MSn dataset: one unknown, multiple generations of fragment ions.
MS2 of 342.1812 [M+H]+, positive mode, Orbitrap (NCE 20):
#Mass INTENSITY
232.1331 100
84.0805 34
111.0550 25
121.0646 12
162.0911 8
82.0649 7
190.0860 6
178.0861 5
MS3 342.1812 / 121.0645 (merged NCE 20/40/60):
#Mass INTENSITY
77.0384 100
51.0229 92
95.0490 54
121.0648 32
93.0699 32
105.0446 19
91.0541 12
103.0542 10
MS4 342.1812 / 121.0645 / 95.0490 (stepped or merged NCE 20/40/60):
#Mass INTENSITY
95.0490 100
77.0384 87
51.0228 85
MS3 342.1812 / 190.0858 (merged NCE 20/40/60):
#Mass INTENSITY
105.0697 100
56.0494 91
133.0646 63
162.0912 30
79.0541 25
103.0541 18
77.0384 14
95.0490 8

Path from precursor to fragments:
C19H24N3O3+, minus C11H15N3O2 gives C8H9O+, minus C2H2 gives C6H7O+
C19H24N3O3+, minus C8H12N2O gives C11H12NO2+
{"formula": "C19H23N3O3", "smiles": "Cc1cnc(OC2CCN(C(=O)C(C)Oc3ccccc3)CC2)nc1"}
